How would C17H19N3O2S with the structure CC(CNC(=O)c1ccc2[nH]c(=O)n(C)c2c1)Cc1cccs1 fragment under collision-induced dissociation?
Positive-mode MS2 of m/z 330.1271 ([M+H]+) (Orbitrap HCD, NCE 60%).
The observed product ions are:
#m/z;RelativeIntensity
55.054;2
92.049;6
97.010;38
119.060;30
147.055;31
149.071;9
151.050;4
165.066;100
175.050;72
